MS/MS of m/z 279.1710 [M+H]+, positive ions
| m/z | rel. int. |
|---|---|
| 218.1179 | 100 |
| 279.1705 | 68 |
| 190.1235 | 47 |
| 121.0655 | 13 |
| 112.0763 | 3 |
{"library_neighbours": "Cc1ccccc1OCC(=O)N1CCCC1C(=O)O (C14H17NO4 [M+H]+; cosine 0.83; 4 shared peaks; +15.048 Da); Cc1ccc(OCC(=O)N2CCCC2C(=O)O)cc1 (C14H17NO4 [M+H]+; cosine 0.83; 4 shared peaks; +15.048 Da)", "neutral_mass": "278.1630", "formula": "C15H22N2O3", "fragments": "218.1179 C13H16NO2+; 190.1235 C12H16NO+; 121.0655 C8H9O+", "smiles": "O=C(COc1ccccc1CNCCO)N1CCCC1", "instrument": "Bruker timsTOF Pro 2", "collision_energy": "20 eV", "ccs": "165.9"}
